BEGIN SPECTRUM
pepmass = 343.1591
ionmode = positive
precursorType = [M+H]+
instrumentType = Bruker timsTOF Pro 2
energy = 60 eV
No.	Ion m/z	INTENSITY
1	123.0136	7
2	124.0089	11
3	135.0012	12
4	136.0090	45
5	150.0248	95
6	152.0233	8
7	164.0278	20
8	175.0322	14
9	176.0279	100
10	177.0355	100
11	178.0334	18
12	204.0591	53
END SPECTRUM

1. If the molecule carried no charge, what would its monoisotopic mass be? 342.1514
2. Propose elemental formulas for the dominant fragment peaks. 204.0591 C10H10N3S+; 176.0279 C8H6N3S+; 175.0322 C9H7N2S+; 164.0278 C7H6N3S+; 136.0090 C6H4N2S+
3. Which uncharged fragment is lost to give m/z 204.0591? C8H13NO
4. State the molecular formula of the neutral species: C18H22N4OS
5. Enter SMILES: O=C(C1CCCN1c1ncnc2sccc12)N1CC2CCCC2C1
6. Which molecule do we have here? 2-{octahydrocyclopenta[c]pyrrole-2-carbonyl}-1-{thieno[2,3-d]pyrimidin-4-yl}pyrrolidine
